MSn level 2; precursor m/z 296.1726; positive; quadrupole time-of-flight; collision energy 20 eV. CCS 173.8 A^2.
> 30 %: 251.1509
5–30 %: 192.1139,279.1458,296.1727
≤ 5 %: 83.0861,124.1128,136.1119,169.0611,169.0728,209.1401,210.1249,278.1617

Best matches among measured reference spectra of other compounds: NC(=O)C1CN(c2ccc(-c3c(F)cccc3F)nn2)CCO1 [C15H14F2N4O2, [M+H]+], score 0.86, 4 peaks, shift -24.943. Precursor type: [M+H]+. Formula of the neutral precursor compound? C13H21N5O3. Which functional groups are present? amide; alcohol. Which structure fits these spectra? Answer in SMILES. Cc1c(C(=O)NCC(O)C(N)=O)nnn1CC1CCCC1.
